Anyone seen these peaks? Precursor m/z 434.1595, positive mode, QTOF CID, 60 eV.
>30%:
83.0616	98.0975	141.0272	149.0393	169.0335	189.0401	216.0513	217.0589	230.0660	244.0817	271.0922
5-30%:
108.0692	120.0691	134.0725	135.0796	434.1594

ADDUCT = [M+H]+
FORMULA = C16H22F3N7O2S
SMILES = O=S(=O)(N1CCCCCC1)N1CCN(c2ccc3nnc(C(F)(F)F)n3n2)CC1
